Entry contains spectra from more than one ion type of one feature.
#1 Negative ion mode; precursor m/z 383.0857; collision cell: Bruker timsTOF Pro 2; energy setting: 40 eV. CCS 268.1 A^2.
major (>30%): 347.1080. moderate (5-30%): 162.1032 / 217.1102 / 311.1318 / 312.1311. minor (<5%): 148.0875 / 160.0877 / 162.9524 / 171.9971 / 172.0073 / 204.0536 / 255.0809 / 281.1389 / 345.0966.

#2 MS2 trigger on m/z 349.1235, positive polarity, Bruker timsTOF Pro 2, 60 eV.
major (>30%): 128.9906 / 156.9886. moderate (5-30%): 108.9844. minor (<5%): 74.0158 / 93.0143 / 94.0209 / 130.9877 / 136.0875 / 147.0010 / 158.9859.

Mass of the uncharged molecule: 348.1163 from 383.0857 as [M+Cl]-; 348.1162 from 349.1235 as [M+H]+.
Formula: C17H18ClFN4O
Fragments: from the [M+H]+ precursor, 128.9906 C6H3ClF+; 108.9844 C6H2Cl+
Smiles: O=C(c1ccc(F)c(Cl)c1)N1CCCC(c2n[nH]c(C3CC3)n2)C1
